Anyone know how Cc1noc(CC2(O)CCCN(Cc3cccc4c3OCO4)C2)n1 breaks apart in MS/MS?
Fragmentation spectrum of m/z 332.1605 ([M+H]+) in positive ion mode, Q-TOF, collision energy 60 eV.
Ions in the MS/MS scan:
strong (>30%): 77.0395 [C6H5+] 105.0339 [C7H5O+] 135.0446 [C8H7O2+]
medium (5-30%): 79.0550 [C6H7+]
